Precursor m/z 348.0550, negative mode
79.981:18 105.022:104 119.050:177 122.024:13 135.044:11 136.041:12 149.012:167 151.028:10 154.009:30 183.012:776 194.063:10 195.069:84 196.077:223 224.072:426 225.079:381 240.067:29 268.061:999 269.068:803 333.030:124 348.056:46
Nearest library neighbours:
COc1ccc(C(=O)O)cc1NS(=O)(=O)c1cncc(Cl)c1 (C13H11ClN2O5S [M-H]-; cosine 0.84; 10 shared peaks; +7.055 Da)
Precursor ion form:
[M-H]-
Formulas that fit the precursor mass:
C12H17ClF4NO2P (+0.3 ppm), C16H15NO6S (+0.8 ppm), C11H13ClFN5O5 (+9.6 ppm); 100 CHNOPSFCl formulas within 10 ppm
Neutral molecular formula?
C16H15NO6S
Structure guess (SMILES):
COc1ccc(C(=O)O)cc1NS(=O)(=O)c1ccc2c(c1)COC2
What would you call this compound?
3-(1,3-dihydro-2-benzofuran-5-sulfonamido)-4-methoxybenzoic acid
MS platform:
Bruker timsTOF Pro 2
CE:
40 eV
Collision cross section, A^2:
178.3
